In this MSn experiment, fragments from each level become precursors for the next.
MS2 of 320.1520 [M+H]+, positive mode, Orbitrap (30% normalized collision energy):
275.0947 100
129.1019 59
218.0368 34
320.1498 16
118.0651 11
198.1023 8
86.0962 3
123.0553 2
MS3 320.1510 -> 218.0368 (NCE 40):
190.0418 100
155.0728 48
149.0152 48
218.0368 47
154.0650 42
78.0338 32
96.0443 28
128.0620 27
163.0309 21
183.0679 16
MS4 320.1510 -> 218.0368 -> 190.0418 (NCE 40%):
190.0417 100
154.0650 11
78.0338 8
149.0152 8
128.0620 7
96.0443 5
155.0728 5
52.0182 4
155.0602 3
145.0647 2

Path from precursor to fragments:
C17H23ClN3O+ -(C5H14N2)-> C12H9ClNO+ -(CO)-> C11H9ClN+
Best-fit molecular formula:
C17H22ClN3O
Annotation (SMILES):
CN(C)CCCNC(=O)c1cc(-c2ccc(Cl)cc2)cn1C
